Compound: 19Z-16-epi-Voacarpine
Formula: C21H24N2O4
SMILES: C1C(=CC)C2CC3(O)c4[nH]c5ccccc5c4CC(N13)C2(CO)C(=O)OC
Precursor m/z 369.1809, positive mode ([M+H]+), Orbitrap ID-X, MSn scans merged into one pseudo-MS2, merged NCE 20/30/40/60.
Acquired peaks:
strong (>30%): 151.063 [C8H9NO2+] 166.086 [C9H12NO2+] 369.181 [C21H25N2O4+]
medium (5-30%): 92.049 93.057 [C6H7N+] 124.076 [C7H10NO+] 130.065 [C9H8N+] 152.070 [C8H10NO2+] 159.092 [C10H11N2+] 174.091 [C11H12NO+] 201.102 [C12H13N2O+] 265.134 [C17H17N2O+]
weak (<5%): 43.018 [C2H3O+] 65.038 [C5H5+] 106.065 [C7H8N+] 107.073 [C7H9N+] 132.081 [C9H10N+] 144.081 [C10H10N+] 184.076 [C12H10NO+] 235.087 [C15H11N2O+]
